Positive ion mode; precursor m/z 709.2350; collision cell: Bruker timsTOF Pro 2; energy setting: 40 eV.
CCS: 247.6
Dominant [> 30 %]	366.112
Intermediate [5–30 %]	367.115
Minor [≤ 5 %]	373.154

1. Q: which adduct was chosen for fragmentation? [2M+Na]+
2. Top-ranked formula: C19H18FNO4
